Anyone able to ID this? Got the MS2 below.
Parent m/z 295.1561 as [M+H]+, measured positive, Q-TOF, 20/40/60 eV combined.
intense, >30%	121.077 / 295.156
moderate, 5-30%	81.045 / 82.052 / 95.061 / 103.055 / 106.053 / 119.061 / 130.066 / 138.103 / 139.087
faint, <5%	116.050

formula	C17H18N4O
smiles	N#Cc1ccc(CCC(=O)NC2CCc3nccn3C2)cc1
